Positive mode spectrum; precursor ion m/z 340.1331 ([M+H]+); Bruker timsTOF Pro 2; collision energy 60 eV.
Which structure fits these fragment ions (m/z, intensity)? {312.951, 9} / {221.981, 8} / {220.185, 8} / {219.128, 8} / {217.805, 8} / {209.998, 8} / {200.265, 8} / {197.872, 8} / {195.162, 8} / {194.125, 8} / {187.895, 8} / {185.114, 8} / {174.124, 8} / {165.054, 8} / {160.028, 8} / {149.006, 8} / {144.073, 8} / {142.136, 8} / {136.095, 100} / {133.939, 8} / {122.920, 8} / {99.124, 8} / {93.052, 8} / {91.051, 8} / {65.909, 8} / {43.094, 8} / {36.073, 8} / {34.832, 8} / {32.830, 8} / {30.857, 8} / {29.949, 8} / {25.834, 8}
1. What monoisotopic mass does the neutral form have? 339.1253
2. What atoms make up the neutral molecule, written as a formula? C15H21N3O4S
3. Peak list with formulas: 149.006 C8H5OS+
4. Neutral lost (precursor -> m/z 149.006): C7H17N3O3
5. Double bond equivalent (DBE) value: 7
6. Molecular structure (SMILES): COc1c(C)cc(S(=O)(=O)Nc2nnc(C(C)(C)C)o2)cc1C
7. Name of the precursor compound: N-(5-tert-butyl-1,3,4-oxadiazol-2-yl)-4-methoxy-3,5-dimethylbenzene-1-sulfonamide
